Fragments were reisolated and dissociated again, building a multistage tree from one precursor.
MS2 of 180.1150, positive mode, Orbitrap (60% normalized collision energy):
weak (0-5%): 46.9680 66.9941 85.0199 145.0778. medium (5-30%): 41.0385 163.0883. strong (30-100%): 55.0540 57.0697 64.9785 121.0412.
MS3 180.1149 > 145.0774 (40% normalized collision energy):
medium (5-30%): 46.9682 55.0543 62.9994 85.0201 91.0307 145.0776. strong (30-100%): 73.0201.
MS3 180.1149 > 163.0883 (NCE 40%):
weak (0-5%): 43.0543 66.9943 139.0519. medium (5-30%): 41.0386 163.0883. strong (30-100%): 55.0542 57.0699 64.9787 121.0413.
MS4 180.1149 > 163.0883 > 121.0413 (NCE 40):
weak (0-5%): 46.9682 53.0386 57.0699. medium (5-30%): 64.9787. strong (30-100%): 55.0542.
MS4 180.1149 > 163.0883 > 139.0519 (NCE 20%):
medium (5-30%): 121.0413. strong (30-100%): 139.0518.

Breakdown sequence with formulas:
C7H19NO2P+ -(H5NO)-> C7H14OP+
C7H19NO2P+ -(H3N)-> C7H16O2P+ -(C3H6)-> C4H10O2P+
Selected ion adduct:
[M+H]+
Which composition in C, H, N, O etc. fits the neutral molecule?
C7H18NO2P
How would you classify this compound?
Organophosphorus compounds
Write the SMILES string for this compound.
C(CCC)P(=O)(O)CCCN
